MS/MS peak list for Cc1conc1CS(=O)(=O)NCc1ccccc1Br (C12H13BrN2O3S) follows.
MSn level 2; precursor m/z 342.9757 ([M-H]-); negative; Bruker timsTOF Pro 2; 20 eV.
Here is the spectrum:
strong (>30%): 168.9647 [C7H6Br-] 342.9756 [C12H12BrN2O3S-]
medium (5-30%): 78.9194 [Br-] 247.9376 [C7H7BrNO2S-] 279.0128
weak (<5%): 246.9342
